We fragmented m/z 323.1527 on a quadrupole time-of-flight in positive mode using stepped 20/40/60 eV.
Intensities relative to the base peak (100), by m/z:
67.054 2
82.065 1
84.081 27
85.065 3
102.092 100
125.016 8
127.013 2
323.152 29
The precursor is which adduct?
[M+H]+
Determine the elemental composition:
C17H23ClN2O2
Can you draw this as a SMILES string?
c1cc(Cl)cc(C2CCC(NC(=O)N3CCCC3CO)C2)c1
